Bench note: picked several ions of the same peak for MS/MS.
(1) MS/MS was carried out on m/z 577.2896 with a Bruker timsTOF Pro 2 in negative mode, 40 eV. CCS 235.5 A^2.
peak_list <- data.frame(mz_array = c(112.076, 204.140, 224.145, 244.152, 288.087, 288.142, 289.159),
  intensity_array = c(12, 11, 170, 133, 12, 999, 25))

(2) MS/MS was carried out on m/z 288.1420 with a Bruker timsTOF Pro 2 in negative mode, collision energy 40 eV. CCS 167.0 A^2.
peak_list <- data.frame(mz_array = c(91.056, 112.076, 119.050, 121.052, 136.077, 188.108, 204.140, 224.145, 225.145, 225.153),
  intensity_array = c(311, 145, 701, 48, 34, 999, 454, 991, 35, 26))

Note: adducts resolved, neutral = 289.1484 from 577.2896 as [2M-H]-; 289.1493 from 288.1420 as [M-H]-.
Q: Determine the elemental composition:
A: C14H21F2NO3
Q: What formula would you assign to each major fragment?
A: from the [M-H]- precursor, 224.145 C13H19FNO-; 204.140 C13H18NO-; 188.108 C12H14NO-; 119.050 C8H7O-; 91.056 C7H7-
Q: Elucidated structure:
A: CC1(C(=O)N2CCCC(C(=O)O)C2)CCC(F)(F)CC1
